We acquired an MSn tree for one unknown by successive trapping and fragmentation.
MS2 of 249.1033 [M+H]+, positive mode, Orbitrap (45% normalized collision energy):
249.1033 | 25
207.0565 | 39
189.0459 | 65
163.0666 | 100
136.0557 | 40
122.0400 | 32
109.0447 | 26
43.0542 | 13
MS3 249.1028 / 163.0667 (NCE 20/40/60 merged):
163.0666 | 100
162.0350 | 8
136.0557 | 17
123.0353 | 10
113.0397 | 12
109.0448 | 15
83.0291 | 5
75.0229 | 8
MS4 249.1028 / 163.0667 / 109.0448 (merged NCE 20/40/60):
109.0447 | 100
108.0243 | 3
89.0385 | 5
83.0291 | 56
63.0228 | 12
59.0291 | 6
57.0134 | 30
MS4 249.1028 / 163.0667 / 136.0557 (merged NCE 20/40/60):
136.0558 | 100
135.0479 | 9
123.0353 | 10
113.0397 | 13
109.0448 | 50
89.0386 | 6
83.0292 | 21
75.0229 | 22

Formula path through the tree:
C13H14FN2O2+, minus C4H6O2 gives C9H8FN2+, minus C2H2N2 gives C7H6F+
C13H14FN2O2+, minus C4H6O2 gives C9H8FN2+, minus CHN gives C8H7FN+
Q: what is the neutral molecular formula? C13H13FN2O2. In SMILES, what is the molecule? CC(C)c1c(C(=O)O)cnn1-c1ccc(F)cc1.
